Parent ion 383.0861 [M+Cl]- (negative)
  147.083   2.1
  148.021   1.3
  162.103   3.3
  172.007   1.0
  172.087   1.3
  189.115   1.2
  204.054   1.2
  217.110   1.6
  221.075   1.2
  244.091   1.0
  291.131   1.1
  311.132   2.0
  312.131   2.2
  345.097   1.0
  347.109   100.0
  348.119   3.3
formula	C17H18ClFN4O
precursor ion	C17H18Cl2FN4O-
smiles	O=C(c1ccc(F)c(Cl)c1)N1CCCC(c2n[nH]c(C3CC3)n2)C1
instrument	Bruker timsTOF Pro 2
collision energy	stepped 20/40/60 eV
ccs	268.1
